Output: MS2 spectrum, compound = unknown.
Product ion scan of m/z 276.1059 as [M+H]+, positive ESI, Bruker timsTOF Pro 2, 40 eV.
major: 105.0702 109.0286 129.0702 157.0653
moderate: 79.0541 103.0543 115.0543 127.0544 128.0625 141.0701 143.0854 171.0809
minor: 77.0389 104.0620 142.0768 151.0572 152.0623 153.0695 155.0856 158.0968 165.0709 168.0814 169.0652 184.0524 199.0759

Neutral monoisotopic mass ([M+H]+): 276.1059 - 1.0073 = 275.0986 Da
Exam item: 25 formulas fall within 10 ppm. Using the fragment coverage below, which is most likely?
C7H19ClFN5OS +1.2 ppm, 67%
C6H19FN5O2PS +1.9 ppm, 83%
C15H17NO2S +2.3 ppm, 99%
C7H13F4N5O2 -7.0 ppm, 66%
C6H16F2N5O3P +10.0 ppm, 81%
In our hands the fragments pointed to C15H17NO2S: +2.3 ppm, RDBE 8.
The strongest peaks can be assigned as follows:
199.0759 C13H11O2+, loss of C2H7NS
109.0286 C6H5O2+, loss of C9H13NS
105.0702 C8H9+, loss of C7H9NO2S
104.0620 C8H8+, loss of C7H10NO2S
103.0543 C8H7+, loss of C7H11NO2S
79.0541 C6H7+, loss of C9H11NO2S
77.0389 C6H5+, loss of C9H13NO2S; phenyl
Annotation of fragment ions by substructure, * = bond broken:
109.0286 *C(=O)c1ccoc1C
105.0702 *Cc1cccc(C*)c1
104.0620 *Cc1cccc(C*)c1
103.0543 *Cc1cccc(C*)c1
Taken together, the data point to CSCc1cccc(CNC(=O)c2ccoc2C)c1 (C15H17NO2S).
